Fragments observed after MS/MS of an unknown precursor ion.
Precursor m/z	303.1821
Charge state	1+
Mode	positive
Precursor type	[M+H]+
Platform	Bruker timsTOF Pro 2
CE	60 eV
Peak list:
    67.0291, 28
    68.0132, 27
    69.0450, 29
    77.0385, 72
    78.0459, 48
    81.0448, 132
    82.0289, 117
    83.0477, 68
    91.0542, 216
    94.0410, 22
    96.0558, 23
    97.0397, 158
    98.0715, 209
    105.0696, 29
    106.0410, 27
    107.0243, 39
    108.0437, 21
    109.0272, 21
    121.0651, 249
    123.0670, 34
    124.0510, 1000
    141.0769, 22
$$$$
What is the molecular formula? C16H22N4O2
Deduced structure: COc1cccc(CC(C)(C)NC(=O)c2cnn(C)c2N)c1
